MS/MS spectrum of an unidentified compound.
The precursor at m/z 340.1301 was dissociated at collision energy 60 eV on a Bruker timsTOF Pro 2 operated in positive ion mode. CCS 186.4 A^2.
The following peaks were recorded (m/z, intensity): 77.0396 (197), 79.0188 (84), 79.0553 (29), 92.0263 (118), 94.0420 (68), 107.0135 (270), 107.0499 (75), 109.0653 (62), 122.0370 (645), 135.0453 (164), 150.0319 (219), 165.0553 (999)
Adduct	[M+H]+
Fragments	165.0553 C9H9O3+; 135.0453 C8H7O2+; 77.0396 C6H5+
Formula	C18H17N3O4
Smiles	c1cc(C(=O)Nc2cccc(-c3nnc(C)o3)c2)c(OC)cc1OC
